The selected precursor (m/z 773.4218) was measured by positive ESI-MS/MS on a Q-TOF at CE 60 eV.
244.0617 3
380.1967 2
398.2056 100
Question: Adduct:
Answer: [2M+Na]+
Question: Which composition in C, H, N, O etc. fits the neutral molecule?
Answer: C20H29N3O4
